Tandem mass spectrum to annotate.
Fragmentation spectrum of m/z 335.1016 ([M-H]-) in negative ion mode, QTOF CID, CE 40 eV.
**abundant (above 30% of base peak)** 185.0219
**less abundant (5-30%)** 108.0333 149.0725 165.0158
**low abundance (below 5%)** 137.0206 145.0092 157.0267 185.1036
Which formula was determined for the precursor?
C17H14F3N2O2-
Main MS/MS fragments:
185.0219 C9H4F3O-; 165.0158 C9H3F2O-; 157.0267 C8H4F3-; 149.0725 C8H9N2O-; 108.0333 C5H4N2O-
What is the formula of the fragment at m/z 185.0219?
C9H4F3O-
How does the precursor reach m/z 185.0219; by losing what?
C8H10N2O
What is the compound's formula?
C17H15F3N2O2
Which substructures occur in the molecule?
amide, benzene ring, pyridine, trifluoromethyl
Please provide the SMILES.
c1cc(CC(=O)N2CC(C)Oc3ncccc32)ccc1C(F)(F)F
